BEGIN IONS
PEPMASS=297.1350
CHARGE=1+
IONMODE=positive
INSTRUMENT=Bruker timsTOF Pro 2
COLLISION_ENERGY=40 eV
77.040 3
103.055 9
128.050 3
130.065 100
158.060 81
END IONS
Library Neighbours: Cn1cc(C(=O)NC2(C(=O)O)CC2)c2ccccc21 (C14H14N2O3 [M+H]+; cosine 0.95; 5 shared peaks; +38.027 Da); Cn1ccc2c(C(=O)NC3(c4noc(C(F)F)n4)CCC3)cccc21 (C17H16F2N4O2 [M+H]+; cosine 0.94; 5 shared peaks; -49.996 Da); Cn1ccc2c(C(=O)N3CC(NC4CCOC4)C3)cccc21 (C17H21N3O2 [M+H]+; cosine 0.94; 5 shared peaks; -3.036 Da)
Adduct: [M+H]+
Neutral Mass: 296.1273
Candidate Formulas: C16H16N4O2 (+1.3 ppm), C13H20ClF3N2 (+3.4 ppm), C13H22F2O3S (+6.6 ppm); 28 CHNOPSFCl formulas within 10 ppm
Formula: C16H16N4O2
Fragments: 158.060 C10H8NO+, 130.065 C9H8N+, 128.050 C9H6N+, 77.040 C6H5+
Diagnostic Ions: 77.040 = phenyl
Groups: amide; benzene ring; indole
Smiles: c1nc(C(NC(=O)c2cccc3c2ccn3C)C2CC2)no1
